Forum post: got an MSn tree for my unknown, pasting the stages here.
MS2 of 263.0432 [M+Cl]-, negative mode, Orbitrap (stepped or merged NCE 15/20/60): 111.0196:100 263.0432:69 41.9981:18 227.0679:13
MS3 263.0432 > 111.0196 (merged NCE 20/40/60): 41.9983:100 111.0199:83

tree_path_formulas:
C9H12ClN2O5- -(C5H9ClO3)-> C4H3N2O2-
FORMULA: C9H12N2O5
CLASS: Nucleosides, nucleotides, and analogues > Pyrimidine nucleosides > Pyrimidine 2-deoxyribonucleosides
SMILES: O=c1ccn(C2CC(O)C(CO)O2)c(=O)[nH]1
NAME: 2'-DEOXYURIDINE
REPORTED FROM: Homo sapiens, Escherichia coli
